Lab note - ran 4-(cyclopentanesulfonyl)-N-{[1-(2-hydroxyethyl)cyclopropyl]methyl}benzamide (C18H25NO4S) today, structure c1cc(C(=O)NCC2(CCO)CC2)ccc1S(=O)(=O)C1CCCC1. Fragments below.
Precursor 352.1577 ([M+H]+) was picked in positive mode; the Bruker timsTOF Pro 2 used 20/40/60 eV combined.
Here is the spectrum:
peakList = [(237.059, 100, "C12H13O3S+"), (254.086, 98, "C12H16NO3S+"), (121.029, 88), (352.159, 49, "C18H26NO4S+"), (322.148, 48, "C17H24NO3S+"), (186.023, 48, "C7H8NO3S+"), (168.996, 46, "C7H5O3S+"), (99.081, 34, "C6H11O+")]
CCS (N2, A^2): 193.5
